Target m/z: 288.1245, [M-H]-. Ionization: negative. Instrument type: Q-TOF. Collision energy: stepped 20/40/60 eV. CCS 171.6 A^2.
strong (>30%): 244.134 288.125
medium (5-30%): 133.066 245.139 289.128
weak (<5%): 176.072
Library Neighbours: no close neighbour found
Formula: C16H19NO4
Precursor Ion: C16H18NO4-
Neutral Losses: CO2 (carbon dioxide) to 244.134
Smiles: O=C(O)C1CCCN(C(=O)c2ccc3c(c2)CCOC3)C1
